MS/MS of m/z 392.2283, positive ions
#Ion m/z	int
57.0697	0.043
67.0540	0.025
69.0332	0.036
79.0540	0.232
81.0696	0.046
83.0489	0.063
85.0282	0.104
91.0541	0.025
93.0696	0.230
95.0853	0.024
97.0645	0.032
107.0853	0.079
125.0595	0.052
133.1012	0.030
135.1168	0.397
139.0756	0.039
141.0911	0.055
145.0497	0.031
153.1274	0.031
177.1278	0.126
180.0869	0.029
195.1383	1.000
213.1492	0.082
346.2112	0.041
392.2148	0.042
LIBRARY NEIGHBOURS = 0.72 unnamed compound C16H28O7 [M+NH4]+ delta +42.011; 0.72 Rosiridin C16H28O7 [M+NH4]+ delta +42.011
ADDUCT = [M+NH4]+
CANDIDATE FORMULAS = C18H30O8 (+1.1 ppm), C17H25F3N4O2 (+4.0 ppm), C19H31FO4S (+4.7 ppm), C14H29F3N4O2S (-5.0 ppm); 32 CHNOPSFCl formulas within 5 ppm
FORMULA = C18H30O8
PRECURSOR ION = C18H34NO8+
FRAGMENTS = 213.1492 C12H21O3+; 195.1383 C12H19O2+; 177.1278 C12H17O+; 135.1168 C10H15+; 107.0853 C8H11+; 93.0696 C7H9+; 85.0282 C4H5O2+; 79.0540 C6H7+
RDBE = 4
CLASS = Fatty acyl glycosides
NP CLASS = Fatty acids / Octadecanoids / Jasmonic acids
GROUPS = carboxylic acid; alcohol; glycoside
SMILES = CCC=CCC1C(CC(=O)O)CCC1OC1OC(CO)C(O)C(O)C1O
REPORTED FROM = Perilla frutescens
INSTRUMENT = Orbitrap ID-X
COLLISION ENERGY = stepped or merged NCE 15/20/60
